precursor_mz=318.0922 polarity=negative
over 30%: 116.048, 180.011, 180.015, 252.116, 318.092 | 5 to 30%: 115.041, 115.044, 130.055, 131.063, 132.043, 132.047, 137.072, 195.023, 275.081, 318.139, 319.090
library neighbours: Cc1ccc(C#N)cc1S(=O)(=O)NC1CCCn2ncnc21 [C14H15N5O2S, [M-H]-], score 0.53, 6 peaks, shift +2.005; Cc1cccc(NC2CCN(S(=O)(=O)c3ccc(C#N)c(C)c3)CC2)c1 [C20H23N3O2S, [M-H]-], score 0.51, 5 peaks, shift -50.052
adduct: [M-H]-
formula: C15H17N3O3S
smiles: C(#N)c1ccc(S(=O)(=O)N2CCCC3C(=O)NCC32)cc1C
instrument: Bruker timsTOF Pro 2
collision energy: 20/40/60 eV combined
ccs: 169.4
